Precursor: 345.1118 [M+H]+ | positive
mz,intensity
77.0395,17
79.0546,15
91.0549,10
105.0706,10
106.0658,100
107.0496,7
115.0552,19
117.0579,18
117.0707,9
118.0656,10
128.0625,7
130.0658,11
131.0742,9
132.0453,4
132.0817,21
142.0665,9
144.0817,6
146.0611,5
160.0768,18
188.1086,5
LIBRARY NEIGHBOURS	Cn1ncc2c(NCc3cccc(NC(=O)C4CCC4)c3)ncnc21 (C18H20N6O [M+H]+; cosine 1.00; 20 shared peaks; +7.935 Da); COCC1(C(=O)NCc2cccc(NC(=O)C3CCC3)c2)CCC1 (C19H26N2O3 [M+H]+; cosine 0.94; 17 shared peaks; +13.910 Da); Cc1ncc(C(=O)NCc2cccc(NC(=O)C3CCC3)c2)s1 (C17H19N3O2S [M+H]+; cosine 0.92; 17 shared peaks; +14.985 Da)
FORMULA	C17H17ClN4O2
DIAGNOSTIC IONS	91.0549 = benzyl/tropylium, 77.0395 = phenyl
SMILES	O=C(NCc1cccc(NC(=O)C2CCC2)c1)c1ncncc1Cl
NAME	5-chloro-N-[(3-cyclobutaneamidophenyl)methyl]pyrimidine-4-carboxamide
INSTRUMENT	Bruker timsTOF Pro 2
COLLISION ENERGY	60 eV
CCS	177.7
